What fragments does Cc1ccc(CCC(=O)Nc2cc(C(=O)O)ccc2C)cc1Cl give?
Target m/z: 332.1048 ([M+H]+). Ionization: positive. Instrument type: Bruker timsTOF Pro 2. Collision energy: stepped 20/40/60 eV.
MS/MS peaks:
m 5-30%: 77.0395 [C6H5+] / 93.0581 [C6H7N+] / 103.0548 [C8H7+] / 106.0659 [C7H8N+] / 108.0815 [C7H10N+] / 115.0550 [C9H7+] / 117.0703 [C9H9+] / 134.0608 [C8H8NO+]
s 30-100%: 139.0316 [C8H8Cl+] / 153.0473 [C9H10Cl+] / 314.0948 [C18H17ClNO2+] / 332.1055 [C18H19ClNO3+]
